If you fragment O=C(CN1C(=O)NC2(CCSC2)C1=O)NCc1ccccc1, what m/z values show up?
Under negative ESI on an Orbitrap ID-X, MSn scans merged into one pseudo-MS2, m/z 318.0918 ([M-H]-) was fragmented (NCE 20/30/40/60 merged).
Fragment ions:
|| m/z || norm. int. ||
|| 41.9983 || 48 ||
|| 46.9959 || 8 ||
|| 58.9959 || 11 ||
|| 78.0347 || 12 ||
|| 82.0296 || 8 ||
|| 85.0116 || 34 ||
|| 111.0562 || 10 ||
|| 122.0245 || 9 ||
|| 139.0510 || 26 ||
|| 163.0874 || 5 ||
|| 165.0302 || 16 ||
|| 185.0386 || 50 ||
|| 189.0665 || 57 ||
|| 272.1033 || 76 ||
|| 275.0852 || 12 ||
|| 318.0909 || 100 ||
